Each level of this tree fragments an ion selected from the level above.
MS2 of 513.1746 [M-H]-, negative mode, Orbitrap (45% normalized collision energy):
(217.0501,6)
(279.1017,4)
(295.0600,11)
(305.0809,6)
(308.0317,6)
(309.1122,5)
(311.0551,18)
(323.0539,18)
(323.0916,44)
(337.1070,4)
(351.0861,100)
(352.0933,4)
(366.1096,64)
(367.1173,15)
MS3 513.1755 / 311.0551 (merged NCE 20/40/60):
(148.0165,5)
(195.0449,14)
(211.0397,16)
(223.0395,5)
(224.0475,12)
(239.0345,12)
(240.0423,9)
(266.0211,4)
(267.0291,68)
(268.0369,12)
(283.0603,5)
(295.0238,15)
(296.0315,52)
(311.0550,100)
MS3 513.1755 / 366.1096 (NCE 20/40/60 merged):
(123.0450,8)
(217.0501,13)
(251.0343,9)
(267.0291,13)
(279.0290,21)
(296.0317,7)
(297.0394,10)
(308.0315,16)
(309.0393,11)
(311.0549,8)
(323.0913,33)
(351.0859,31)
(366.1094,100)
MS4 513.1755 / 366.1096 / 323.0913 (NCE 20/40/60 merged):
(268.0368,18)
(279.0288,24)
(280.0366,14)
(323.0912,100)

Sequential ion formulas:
C27H29O10-, minus C10H18O4 gives C17H11O6-
C27H29O10-, minus C6H11O4 gives C21H18O6-, minus C2H3O gives C19H15O5-
From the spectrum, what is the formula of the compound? C27H30O10
NP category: Shikimates and Phenylpropanoids > Flavonoids > Flavonols
SMILES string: COc1ccc(-c2oc3c(CC=C(C)C)c(O)cc(O)c3c(=O)c2OC2OC(C)C(O)C(O)C2O)cc1
Q: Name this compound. Baohuoside I
